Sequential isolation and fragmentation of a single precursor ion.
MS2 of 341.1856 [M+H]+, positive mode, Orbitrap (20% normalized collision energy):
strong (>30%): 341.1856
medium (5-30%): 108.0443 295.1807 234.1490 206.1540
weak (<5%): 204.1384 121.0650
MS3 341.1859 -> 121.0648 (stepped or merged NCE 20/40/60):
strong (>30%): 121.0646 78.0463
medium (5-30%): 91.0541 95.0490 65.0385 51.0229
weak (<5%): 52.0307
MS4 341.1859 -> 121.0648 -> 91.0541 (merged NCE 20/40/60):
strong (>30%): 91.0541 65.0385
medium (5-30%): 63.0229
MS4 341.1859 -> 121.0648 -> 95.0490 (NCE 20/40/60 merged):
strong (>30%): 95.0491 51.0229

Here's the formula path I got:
C20H25N2O3+ -(C12H16N2O2)-> C8H9O+ -(CH2O)-> C7H7+
C20H25N2O3+ -(C12H16N2O2)-> C8H9O+ -(C2H2)-> C6H7O+
Q: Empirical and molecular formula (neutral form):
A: C20H24N2O3
Q: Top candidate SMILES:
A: COc1ccc(CC2CCN(C(=O)C(O)c3cccnc3)CC2)cc1
